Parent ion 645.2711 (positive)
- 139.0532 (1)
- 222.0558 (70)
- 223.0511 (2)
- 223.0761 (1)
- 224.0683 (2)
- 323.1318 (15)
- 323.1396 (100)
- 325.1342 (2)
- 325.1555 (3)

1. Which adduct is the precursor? [2M+H]+
2. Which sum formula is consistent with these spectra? C19H18N2O3
3. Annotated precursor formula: C38H37N4O6+
4. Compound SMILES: CC1COCCN1C(=O)c1ccc2noc(-c3ccccc3)c2c1
5. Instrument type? Bruker timsTOF Pro 2
6. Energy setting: 40 eV
7. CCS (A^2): 247.1
